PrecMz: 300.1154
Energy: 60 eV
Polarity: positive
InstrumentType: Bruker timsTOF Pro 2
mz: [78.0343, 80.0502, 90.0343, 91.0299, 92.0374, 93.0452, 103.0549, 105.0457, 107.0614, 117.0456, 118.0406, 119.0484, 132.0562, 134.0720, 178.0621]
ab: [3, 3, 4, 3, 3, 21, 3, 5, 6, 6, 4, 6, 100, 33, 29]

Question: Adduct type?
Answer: [M+H]+
Question: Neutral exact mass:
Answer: 299.1070
Question: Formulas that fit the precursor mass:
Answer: C8H21N5O3S2 (-1.5 ppm), C14H19FNO3P (-1.8 ppm), C16H14FN3O2 (+3.7 ppm), C13H15F6N (-9.2 ppm); 34 CHNOPSFCl formulas within 10 ppm
Question: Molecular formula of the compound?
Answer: C16H14FN3O2
Question: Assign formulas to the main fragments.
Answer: 178.0621 C8H8N3O2+, 119.0484 C8H7O+
Question: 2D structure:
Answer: CC(OC(=O)c1cnc2c(c1)ncn2C)c1ccccc1F
